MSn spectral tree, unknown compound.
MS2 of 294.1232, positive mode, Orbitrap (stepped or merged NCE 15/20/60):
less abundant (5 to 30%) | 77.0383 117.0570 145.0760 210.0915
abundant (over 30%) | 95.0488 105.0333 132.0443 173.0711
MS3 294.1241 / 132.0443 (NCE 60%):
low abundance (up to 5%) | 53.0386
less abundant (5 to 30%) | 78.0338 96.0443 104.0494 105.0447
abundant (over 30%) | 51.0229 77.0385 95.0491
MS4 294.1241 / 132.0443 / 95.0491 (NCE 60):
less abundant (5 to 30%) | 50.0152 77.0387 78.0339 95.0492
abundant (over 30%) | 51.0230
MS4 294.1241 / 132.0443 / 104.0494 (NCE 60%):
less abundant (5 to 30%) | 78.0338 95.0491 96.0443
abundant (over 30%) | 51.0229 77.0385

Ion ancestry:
C17H16N3O2+, minus C9H10N2O gives C8H6NO+, minus CO gives C7H6N+
Q: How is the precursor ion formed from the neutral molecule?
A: [M+H]+
Q: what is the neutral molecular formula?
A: C17H15N3O2
Q: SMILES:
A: Cc1noc(C(NC(=O)c2ccccc2)c2ccccc2)n1
